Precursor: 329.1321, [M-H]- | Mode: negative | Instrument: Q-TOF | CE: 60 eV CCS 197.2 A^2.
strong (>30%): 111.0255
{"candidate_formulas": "C17H24ClFO3 (-1.3 ppm), C18H19FN2O3 (+4.3 ppm), C13H25F3N2S2 (-5.3 ppm); 58 CHNOPSFCl formulas within 10 ppm", "formula": "C18H19FN2O3", "rdbe": "10", "smiles": "CNC(=O)c1ccc(NC(=O)CCCOc2ccccc2F)cc1", "name": "4-[4-(2-fluorophenoxy)butanamido]-N-methylbenzamide"}
